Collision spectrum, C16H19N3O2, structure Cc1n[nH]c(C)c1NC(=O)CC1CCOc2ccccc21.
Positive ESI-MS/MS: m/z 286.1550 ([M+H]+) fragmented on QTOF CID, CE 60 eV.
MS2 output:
Ion m/z	105.071	77.039	79.054	103.055	138.067	95.061	133.066	91.055	110.072	70.053	115.055	131.049	69.045
Rel. Int.	1.000	0.380	0.328	0.314	0.141	0.130	0.126	0.059	0.051	0.043	0.039	0.035	0.029
assignment	C8H9+	C6H5+	C6H7+	C8H7+	C6H8N3O+	C5H7N2+	C9H9O+	C7H7+	C5H8N3+	-	C9H7+	C9H7O+	-
